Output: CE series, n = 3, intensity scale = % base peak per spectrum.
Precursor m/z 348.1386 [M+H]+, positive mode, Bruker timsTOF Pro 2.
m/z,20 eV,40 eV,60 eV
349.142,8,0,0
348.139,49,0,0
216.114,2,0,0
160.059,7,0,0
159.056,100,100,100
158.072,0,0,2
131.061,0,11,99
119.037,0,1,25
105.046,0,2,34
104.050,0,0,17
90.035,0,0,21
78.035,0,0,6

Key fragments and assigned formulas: 159.056 C9H7N2O+; 131.061 C8H7N2+; 104.050 C7H6N+; 90.035 C6H4N+
Molecular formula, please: C17H21N3O3S
Canonical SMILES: Cc1nc(C(=O)N2CCCS(=O)(=O)CC2C2CC2)c2ccccn12
What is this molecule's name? 3-cyclopropyl-4-{3-methylimidazo[1,5-a]pyridine-1-carbonyl}-1lambda6,4-thiazepane-1,1-dione
